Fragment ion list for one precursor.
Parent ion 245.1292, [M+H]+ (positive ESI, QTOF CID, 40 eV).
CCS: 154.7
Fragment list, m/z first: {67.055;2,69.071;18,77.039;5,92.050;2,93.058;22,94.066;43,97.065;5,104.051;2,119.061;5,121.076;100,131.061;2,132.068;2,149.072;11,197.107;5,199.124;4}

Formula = C14H16N2O2
Smiles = C1C(=O)Nc2ccccc2N1C(=O)C1CCCC1
